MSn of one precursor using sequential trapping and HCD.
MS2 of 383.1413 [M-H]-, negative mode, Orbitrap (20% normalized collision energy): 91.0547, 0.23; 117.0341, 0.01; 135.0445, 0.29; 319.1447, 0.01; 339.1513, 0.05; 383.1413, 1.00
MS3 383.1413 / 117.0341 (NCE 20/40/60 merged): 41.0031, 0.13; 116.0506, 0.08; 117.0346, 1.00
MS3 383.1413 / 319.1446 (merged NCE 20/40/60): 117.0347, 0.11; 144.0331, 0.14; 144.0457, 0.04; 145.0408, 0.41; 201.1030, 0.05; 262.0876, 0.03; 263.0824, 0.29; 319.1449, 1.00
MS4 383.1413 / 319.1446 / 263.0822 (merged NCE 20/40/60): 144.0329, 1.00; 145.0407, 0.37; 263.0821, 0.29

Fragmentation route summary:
C21H20FN2O4-, minus C13H15FN2O3 gives C8H5O-
C21H20FN2O4-, minus CHFO2 gives C20H19N2O2-, minus C4H8 gives C16H11N2O2-
FORMULA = C21H21FN2O4
SMILES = O=C(Cc1cccc(C(=O)O)c1)NC1CCN(C(=O)c2ccccc2F)CC1
